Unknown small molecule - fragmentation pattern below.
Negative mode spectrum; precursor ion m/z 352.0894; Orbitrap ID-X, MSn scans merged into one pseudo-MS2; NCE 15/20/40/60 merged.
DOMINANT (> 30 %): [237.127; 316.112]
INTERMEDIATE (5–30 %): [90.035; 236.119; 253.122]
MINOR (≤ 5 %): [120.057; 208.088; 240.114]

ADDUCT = [M+Cl]-
NEUTRAL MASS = 317.1198
PRECURSOR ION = C16H19ClN3O2S-
FORMULA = C16H19N3O2S
RDBE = 9
GROUPS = sulfone, aniline nitrogen, benzene ring, pyrimidine
SMILES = c1c(CC)nc(C2CC2)nc1Nc1ccc(S(C)(=O)=O)cc1
NAME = 2-cyclopropyl-6-ethyl-N-(4-methanesulfonylphenyl)pyrimidin-4-amine
